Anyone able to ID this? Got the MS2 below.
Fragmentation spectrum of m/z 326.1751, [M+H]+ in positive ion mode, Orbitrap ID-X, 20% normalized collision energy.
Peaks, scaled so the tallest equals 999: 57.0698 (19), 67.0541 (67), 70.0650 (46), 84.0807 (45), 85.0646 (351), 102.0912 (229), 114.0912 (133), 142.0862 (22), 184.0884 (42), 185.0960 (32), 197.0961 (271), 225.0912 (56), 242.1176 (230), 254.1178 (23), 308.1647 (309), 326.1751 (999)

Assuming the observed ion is [M+H]+, M is 326.1751 - 1.0073 = 325.1678 Da.
Within 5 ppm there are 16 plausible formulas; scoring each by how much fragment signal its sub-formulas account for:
C20H23NO3 +0.1 ppm, 100%
C11H25FN5O3P -0.2 ppm, 100%
C12H25ClFN5O2 -0.8 ppm, 98%
C10H21F2N7O3 +1.3 ppm, 98%
C13H23N7OS -2.0 ppm, 84%
Parsimony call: C20H23NO3 (+0.1 ppm, RDBE 10) beats C11H25FN5O3P, which covers the fragments equally but needs more heteroatom kinds.
Formulas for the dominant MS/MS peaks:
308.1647 C20H22NO2+, loss of water (H2O)
242.1176 C15H16NO2+, loss of C5H8O
225.0912 C15H13O2+, loss of C5H11NO
197.0961 C14H13O+, loss of C6H11NO2
114.0912 C6H12NO+, loss of C14H12O2
102.0912 C5H12NO+, loss of C15H12O2
85.0646 C5H9O+, loss of C15H15NO2
70.0650 C4H8N+, loss of C16H16O3
67.0541 C5H7+, loss of C15H17NO3
Substructure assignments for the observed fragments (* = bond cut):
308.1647 *CCCC(*)CNC(=O)COc1ccc(-c2ccc(C)cc2)cc1
242.1176 *NC(=O)COc1ccc(-c2ccc(C)cc2)cc1
225.0912 *C(=O)COc1ccc(-c2ccc(C)cc2)cc1
197.0961 *COc1ccc(-c2ccc(C)cc2)cc1
Formula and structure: C20H23NO3; Cc1ccc(-c2ccc(OCC(=O)NCC3CCCO3)cc2)cc1
Isomers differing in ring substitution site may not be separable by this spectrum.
